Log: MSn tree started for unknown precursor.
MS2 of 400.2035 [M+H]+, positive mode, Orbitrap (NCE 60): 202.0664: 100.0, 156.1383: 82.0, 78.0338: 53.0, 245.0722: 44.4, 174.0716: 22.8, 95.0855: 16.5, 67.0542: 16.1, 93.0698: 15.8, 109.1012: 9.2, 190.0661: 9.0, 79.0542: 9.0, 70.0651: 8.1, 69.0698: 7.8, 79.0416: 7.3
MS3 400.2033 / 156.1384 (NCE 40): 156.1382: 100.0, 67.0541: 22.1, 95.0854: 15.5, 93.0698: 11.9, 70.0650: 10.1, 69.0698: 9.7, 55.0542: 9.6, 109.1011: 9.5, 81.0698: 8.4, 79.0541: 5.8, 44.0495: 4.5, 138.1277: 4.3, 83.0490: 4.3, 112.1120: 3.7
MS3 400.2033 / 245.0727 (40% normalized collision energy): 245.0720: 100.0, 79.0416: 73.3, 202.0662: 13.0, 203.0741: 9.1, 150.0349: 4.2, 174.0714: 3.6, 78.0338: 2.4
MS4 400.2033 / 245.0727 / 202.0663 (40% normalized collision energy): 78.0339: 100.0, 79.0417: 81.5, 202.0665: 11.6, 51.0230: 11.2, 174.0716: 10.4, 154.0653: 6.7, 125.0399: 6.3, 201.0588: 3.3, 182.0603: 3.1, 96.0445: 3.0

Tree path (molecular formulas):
C22H27FN3O3+, minus C13H9FN2O2 gives C9H18NO+
C22H27FN3O3+, minus C9H17NO gives C13H10FN2O2+, minus CHNO gives C12H9FNO+
- What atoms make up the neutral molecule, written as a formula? C22H26FN3O3
- Compound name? N-{[3-fluoro-4-(pyridin-3-yloxy)phenyl]methyl}-3-(oxan-4-yl)pyrrolidine-1-carboxamide
- Structure, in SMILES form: O=C(NCc1ccc(Oc2cccnc2)c(F)c1)N1CCC(C2CCOCC2)C1
